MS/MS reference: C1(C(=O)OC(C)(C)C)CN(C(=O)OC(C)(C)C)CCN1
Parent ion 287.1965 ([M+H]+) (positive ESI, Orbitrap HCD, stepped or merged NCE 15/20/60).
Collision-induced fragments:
1) 231.1344	0.03
2) 175.0714	1.00
3) 131.0812	0.44
4) 129.0655	0.07
5) 102.0545	0.04
6) 85.0756	0.79
7) 83.0599	0.03
8) 57.0696	0.05
9) 56.0492	0.11
